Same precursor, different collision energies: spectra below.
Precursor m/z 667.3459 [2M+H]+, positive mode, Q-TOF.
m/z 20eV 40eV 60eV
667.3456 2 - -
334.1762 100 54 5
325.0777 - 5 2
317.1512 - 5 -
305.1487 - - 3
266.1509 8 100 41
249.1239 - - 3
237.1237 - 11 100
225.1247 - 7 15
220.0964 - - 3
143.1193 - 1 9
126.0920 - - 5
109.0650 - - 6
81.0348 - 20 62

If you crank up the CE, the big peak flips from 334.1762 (C17H24N3O4+) to 237.1237 (C12H17N2O3+).
Formula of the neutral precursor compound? C17H23N3O4. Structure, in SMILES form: C1(=O)CC(C(=O)N2CC(C(N)=O)CCC2C)CN1Cc1ccco1.
